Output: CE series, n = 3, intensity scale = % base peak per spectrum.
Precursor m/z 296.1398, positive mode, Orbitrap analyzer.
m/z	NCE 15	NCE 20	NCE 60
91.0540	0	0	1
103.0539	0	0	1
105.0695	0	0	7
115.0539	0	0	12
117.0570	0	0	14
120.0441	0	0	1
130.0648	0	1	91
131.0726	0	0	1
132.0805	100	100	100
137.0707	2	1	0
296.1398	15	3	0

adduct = [M+H]+
fragments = 132.0805 C9H10N+; 130.0648 C9H8N+; 117.0570 C8H7N+; 115.0539 C9H7+
formula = C17H17N3O2
smiles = NC(=O)c1ccc(NC(=O)C2Cc3ccccc3CN2)cc1
name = N-(4-carbamoylphenyl)-1,2,3,4-tetrahydroisoquinoline-3-carboxamide
